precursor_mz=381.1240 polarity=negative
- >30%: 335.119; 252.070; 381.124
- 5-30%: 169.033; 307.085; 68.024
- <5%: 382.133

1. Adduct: [M+HCOO]-
2. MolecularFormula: C15H20N4O3S
3. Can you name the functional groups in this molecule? alcohol, sulfonamide, benzene ring, pyrrolidine
4. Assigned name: 1-(3-ethylbenzenesulfonyl)-3-[(1H-1,2,3-triazol-1-yl)methyl]pyrrolidin-3-ol
5. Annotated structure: CCc1cccc(S(=O)(=O)N2CCC(O)(Cn3ccnn3)C2)c1
6. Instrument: Bruker timsTOF Pro 2
7. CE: 20 eV
8. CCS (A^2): 181.5
